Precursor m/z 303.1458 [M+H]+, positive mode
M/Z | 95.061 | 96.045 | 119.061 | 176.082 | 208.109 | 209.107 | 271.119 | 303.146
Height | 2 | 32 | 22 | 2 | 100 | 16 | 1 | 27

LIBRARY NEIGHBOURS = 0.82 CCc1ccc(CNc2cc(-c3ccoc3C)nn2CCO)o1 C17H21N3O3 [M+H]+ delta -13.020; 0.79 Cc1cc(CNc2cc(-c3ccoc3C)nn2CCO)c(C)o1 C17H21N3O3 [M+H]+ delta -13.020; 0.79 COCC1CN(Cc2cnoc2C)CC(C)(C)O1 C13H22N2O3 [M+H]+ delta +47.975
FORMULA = C15H18N4O3
FRAGMENTS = 208.109 C10H14N3O2+; 119.061 C7H7N2+; 96.045 C5H6NO+
NAME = 1-[(4R)-2-(1H-imidazol-2-yl)-4-methoxypyrrolidin-1-yl]-2-(pyridin-3-yloxy)ethan-1-one
SMILES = COC1CC(c2ncc[nH]2)N(C(=O)COc2cccnc2)C1
INSTRUMENT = Bruker timsTOF Pro 2
COLLISION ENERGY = 20 eV
CCS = 164.7
